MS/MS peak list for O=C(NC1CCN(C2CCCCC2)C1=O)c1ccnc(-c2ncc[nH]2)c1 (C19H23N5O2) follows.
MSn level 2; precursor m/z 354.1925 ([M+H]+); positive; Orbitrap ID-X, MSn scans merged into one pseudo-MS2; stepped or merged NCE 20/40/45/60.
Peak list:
-----
144.056 ... 999 "C8H6N3+"
354.192 ... 989 "C19H24N5O2+"
84.044 ... 617 "C4H6NO+"
215.093 ... 337 "C11H11N4O+"
172.051 ... 266 "C9H6N3O+"
117.045 ... 208 "C7H5N2+"
171.067 ... 166 "C9H7N4+"
55.054 ... 155 "C4H7+"
-----
